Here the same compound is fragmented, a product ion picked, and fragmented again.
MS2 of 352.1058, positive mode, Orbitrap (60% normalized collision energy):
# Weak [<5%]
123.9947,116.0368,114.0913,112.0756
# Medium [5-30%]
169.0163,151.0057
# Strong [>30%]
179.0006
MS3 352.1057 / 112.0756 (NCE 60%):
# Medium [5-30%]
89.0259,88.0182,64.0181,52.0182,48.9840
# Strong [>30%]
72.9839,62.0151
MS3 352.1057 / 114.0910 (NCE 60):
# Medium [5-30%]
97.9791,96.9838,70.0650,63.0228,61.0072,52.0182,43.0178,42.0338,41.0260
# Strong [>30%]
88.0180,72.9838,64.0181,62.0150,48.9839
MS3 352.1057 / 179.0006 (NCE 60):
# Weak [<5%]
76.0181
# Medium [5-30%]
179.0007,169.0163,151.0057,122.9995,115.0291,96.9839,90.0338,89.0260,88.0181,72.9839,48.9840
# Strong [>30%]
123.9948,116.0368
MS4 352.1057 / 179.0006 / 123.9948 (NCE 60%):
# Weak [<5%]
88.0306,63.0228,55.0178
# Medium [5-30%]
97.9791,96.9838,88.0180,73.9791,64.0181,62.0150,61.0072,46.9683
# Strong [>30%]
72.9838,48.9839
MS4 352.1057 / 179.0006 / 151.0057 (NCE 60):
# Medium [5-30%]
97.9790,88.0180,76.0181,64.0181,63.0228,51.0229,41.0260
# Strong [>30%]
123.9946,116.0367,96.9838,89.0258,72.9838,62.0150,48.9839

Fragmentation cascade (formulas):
C16H19ClN3O4+, minus C10H9ClN2O3 gives C6H10NO+
C16H19ClN3O4+, minus C10H7ClN2O3 gives C6H12NO+
C16H19ClN3O4+, minus C8H15NO3 gives C8H4ClN2O+, minus C2HNO gives C6H3ClN+
C16H19ClN3O4+, minus C8H15NO3 gives C8H4ClN2O+, minus CO gives C7H4ClN2+
Which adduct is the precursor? [M+H]+. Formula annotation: C16H18ClN3O4. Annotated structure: O=C(O)CCN(CC1CCCO1)C(=O)c1cnn2cccc(Cl)c12.
